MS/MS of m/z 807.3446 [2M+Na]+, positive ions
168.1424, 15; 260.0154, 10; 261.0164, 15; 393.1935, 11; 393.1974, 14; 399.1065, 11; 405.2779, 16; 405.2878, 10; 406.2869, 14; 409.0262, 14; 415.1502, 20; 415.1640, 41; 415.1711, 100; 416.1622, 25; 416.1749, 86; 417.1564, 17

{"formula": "C20H28N2O4S", "smiles": "CCOC1CC2(CCN(C(=O)c3cccc(S(=O)(=O)NCC4CC4)c3)C2)C1", "instrument": "Bruker timsTOF Pro 2", "collision_energy": "stepped 20/40/60 eV", "ccs": "281.1"}
